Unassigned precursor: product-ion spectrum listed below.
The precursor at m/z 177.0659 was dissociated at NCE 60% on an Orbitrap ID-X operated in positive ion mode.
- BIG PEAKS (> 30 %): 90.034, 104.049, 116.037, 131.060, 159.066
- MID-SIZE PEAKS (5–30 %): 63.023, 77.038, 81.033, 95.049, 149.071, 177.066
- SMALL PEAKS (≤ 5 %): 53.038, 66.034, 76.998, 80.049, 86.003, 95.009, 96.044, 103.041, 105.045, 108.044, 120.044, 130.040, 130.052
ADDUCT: [M+H]+
FORMULA: C9H8N2O2
SMILES: Cn1cnc2c(C(=O)O)cccc21
